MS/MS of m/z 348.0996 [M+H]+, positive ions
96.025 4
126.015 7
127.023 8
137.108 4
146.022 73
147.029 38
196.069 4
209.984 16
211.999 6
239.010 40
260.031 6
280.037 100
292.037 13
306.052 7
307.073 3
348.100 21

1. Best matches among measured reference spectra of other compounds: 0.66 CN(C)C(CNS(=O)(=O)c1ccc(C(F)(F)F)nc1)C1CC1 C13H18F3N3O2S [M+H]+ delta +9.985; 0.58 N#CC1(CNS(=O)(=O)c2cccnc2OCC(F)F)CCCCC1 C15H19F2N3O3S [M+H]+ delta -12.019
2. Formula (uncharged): C14H16F3N3O2S
3. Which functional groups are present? nitrile; sulfonamide; pyridine; trifluoromethyl
4. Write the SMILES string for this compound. CC(C1CC1)N(CCC#N)S(=O)(=O)c1ccc(C(F)(F)F)nc1
5. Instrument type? Bruker timsTOF Pro 2
6. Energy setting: stepped 20/40/60 eV
7. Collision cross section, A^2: 168.1
